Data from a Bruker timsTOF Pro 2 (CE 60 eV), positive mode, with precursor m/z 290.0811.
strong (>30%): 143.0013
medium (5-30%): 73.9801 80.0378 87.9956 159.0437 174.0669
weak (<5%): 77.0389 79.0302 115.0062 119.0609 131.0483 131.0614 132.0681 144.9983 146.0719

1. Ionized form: [M+H]+
2. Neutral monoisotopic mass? 289.0730
3. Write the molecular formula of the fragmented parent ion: C13H13ClN5O+
4. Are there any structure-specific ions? 77.0389 = phenyl
5. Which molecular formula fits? C13H12ClN5O
6. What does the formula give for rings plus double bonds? 10
7. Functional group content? amide, benzene ring, imidazole, pyrazole, aryl chloride
8. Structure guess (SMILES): Cn1ncc(Cl)c1C(=O)Nc1nc2ccccc2n1C
